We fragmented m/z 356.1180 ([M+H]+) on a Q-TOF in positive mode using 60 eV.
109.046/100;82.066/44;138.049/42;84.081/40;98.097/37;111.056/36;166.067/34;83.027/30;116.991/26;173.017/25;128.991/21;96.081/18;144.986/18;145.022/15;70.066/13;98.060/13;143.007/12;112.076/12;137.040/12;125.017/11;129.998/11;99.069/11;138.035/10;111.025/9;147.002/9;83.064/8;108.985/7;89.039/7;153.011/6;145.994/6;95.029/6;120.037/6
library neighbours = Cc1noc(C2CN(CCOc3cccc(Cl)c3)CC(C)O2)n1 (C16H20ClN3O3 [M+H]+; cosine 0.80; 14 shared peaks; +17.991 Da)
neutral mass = 355.1099
candidate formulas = C18H23Cl2NO2 (+0.4 ppm), C8H21Cl2F2N7O2 (+1.5 ppm), C16H19ClFN3O3 (+2.3 ppm), C14H15F6N3O (-3.4 ppm); 87 CHNOPSFCl formulas within 10 ppm
formula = C16H19ClFN3O3
fragments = 173.017 C8H7ClFO+; 166.067 C9H9FNO+; 128.991 C6H3ClF+; 116.991 C5H3ClF+; 109.046 C7H6F+; 98.097 C6H12N+; 84.081 C5H10N+; 82.066 C5H8N+
rdbe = 8
smiles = Cc1noc(C2CN(CCOc3ccc(F)cc3Cl)CC(C)O2)n1
